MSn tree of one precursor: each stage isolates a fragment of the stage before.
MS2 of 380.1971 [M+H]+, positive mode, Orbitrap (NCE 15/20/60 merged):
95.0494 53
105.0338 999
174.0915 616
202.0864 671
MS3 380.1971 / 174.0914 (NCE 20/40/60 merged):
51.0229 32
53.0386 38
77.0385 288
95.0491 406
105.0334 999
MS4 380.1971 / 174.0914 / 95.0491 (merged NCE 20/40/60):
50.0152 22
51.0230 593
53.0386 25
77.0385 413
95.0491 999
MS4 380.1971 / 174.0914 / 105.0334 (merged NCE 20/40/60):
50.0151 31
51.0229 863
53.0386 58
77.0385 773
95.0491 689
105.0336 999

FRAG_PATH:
C22H26N3O3+, minus C11H14N2O2 gives C11H12NO+, minus C4H7N gives C7H5O+
{"formula": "C22H25N3O3", "smiles": "CN(C)C(=O)Cc1ccc(NC(=O)C2CCCN2C(=O)c2ccccc2)cc1"}
